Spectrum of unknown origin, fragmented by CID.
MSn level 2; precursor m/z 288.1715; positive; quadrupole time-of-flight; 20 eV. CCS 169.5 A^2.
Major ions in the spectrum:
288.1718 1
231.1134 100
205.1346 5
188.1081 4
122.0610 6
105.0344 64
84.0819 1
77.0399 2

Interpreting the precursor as [M+H]+ gives M = 288.1715 - 1.0073, i.e. 287.1642 Da.
Note: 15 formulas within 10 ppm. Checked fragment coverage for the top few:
C16H21N3O2 +2.9 ppm, 100%
C11H22ClN7 +5.9 ppm, 100%
C9H18FN9O +8.3 ppm, 100%
Coverage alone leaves C16H21N3O2 and C11H22ClN7 tied. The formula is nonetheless C16H21N3O2 (+2.9 ppm, RDBE 8).
Identify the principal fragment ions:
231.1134 C13H15N2O2+, loss of C3H7N
205.1346 C12H17N2O+, loss of C4H5NO
188.1081 C12H14NO+, loss of C4H8N2O
122.0610 C7H8NO+, loss of C9H14N2O
105.0344 C7H5O+, loss of C9H17N3O; benzoyl
Pieces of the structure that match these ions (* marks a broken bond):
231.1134 *C(=O)N1CCC(NC(=O)c2ccccc2)CC1
205.1346 *N1CCC(NC(=O)c2ccccc2)CC1
188.1081 *CCC(CC*)NC(=O)c1ccccc1
122.0610 *NC(=O)c1ccccc1
Note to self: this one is O=C(NC1CCN(C(=O)NC2CC2)CC1)c1ccccc1, C16H21N3O2.
